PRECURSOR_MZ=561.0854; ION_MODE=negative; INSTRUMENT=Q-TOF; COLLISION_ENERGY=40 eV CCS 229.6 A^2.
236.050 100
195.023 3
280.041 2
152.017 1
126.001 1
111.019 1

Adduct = [2M-H]-
Formula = C11H11N3O4S
Fragments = 236.050 C10H10N3O2S-
Smiles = c1(C(C)NC(=O)c2ccc(C(=O)O)s2)nc(C)no1
